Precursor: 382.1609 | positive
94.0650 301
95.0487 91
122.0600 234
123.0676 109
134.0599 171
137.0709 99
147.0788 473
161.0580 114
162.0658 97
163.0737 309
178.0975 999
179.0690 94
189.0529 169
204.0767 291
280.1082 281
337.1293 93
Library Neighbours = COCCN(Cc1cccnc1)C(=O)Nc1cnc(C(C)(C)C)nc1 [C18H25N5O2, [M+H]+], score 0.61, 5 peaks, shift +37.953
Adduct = [M+H]+
Candidate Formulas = C17H29ClFNO3S (-1.2 ppm), C13H27F3NO6P (+2.1 ppm), C18H19N7O3 (-3.4 ppm); 44 CHNOPSFCl formulas within 5 ppm
Formula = C18H19N7O3
Fragments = 280.1082 C16H14N3O2+; 147.0788 C8H9N3+; 94.0650 C6H8N+
Smiles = COc1ccc(NC(=O)NCc2cccc(C(N)=O)c2)cc1-n1nnnc1C
Instrument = Orbitrap ID-X
Collision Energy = stepped or merged NCE 20/30/60
